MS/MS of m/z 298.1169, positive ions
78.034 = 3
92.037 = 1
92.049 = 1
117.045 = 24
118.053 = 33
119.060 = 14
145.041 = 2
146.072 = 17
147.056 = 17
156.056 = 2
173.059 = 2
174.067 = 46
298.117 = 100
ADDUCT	[M+H]+
CANDIDATE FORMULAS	C9H12FN9O2 (-0.6 ppm), C14H14F3N3O (+2.4 ppm), C12H11N9O (+3.3 ppm), C9H21ClN5O2P (-8.5 ppm), C10H21Cl2N5O (-9.1 ppm); 33 CHNOPSFCl formulas within 10 ppm
FORMULA	C14H14F3N3O
FRAGMENTS	174.067 C9H8N3O+, 147.056 C8H7N2O+, 146.072 C8H8N3+, 118.053 C7H6N2+, 117.045 C7H5N2+
SMILES	CC1(CC(F)(F)F)CN(C(=O)c2ccc3nccn3c2)C1
INSTRUMENT	Bruker timsTOF Pro 2
COLLISION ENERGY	20/40/60 eV combined
CCS	168.2
